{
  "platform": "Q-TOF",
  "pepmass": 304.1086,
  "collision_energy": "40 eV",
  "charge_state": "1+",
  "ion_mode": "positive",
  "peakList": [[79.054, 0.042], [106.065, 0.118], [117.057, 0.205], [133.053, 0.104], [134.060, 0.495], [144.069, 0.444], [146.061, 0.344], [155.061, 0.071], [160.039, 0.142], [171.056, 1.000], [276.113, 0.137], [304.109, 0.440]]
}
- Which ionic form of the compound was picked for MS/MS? [M+H]+
- MONOISOTOPIC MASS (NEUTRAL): 303.1008
- Ion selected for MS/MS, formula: C18H14N3O2+
- Assign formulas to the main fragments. 171.056 C10H7N2O+; 160.039 C9H6NO2+; 144.069 C9H8N2+; 134.060 C8H8NO+; 117.057 C8H7N+
- The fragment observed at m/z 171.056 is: C10H7N2O+
- Loss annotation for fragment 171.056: C8H7NO
- Deduce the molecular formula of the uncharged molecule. C18H13N3O2
- double_bond_equivalents: 14
- Please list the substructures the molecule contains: amide; benzene ring; pyridine; furan
- Suggested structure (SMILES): c1cc(NC(=O)c2cc3nc(C)ccc3o2)c2ccncc2c1
